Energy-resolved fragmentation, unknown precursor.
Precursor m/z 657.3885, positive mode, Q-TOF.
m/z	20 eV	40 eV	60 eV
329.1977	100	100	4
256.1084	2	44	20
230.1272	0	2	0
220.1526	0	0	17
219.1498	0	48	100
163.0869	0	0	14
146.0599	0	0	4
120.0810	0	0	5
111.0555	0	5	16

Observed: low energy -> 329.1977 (C18H25N4O2+) base peak; high energy -> 219.1498 (C13H19N2O+) base peak.
1. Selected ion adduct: [2M+H]+
2. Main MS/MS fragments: 329.1977 C18H25N4O2+; 256.1084 C14H14N3O2+; 219.1498 C13H19N2O+; 163.0869 C9H11N2O+; 111.0555 C5H7N2O+
3. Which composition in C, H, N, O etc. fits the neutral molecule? C18H24N4O2
4. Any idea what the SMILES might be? CCC(C)NC(=O)c1ccc(NCc2nnc(C3CC3)o2)c(C)c1
